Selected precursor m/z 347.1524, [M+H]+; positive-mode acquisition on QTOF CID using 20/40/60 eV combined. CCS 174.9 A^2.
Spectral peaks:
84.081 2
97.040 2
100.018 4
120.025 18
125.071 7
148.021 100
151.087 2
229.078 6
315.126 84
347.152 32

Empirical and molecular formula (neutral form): C17H19FN4O3. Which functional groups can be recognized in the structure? amide, methoxy, nitrile, urea, benzene ring, piperidine, aryl fluoride. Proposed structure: c1cc(F)c(C#N)cc1C(=O)N1CCC2C(C1)NC(=O)N2CCOC.
